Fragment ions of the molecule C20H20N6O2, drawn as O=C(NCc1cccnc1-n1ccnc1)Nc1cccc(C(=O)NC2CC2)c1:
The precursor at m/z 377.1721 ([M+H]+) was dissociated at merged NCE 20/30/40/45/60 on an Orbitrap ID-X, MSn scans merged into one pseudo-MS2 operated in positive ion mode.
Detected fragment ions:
#mass rel_int
65.039 712
92.049 641
110.060 347
120.044 660
158.071 633
201.077 999
320.114 746
377.172 816
